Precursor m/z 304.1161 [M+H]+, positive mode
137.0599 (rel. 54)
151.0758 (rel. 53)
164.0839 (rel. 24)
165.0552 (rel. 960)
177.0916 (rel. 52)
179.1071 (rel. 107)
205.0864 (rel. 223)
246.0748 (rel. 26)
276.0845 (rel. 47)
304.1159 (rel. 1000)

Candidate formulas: C9H22FN3O3S2 (+0.5 ppm), C14H16F3NO3 (+2.0 ppm), C9H17ClF3N5O (+4.8 ppm), C7H13F4N7O2 (+7.1 ppm); 44 CHNOPSFCl formulas within 10 ppm
Determine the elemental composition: C14H16F3NO3
Best-matching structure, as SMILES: C=CCN(CC(F)(F)F)C(=O)c1cc(OC)cc(OC)c1
Which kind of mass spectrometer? Bruker timsTOF Pro 2
CE: 20 eV
Collision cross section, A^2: 163.1
